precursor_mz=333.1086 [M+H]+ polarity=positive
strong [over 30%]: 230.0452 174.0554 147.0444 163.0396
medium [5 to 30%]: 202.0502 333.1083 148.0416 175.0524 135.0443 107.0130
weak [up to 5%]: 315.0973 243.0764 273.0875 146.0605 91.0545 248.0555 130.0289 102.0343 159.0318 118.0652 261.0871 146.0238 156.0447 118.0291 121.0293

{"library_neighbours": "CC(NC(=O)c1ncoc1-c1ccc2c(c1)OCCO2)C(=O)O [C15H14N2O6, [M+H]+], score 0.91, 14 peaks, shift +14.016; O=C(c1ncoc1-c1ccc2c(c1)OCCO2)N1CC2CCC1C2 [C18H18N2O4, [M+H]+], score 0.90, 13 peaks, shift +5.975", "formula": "C16H16N2O6", "precursor_ion": "C16H17N2O6+", "fragments": "230.0452 C12H8NO4+, 202.0502 C11H8NO3+, 174.0554 C10H8NO2+", "rdbe": "10", "groups": "carboxylic acid, amide, benzene ring", "smiles": "CN(CCC(=O)O)C(=O)c1ncoc1-c1ccc2c(c1)OCCO2", "instrument": "Bruker timsTOF Pro 2", "collision_energy": "20/40/60 eV combined", "ccs": "173.8"}
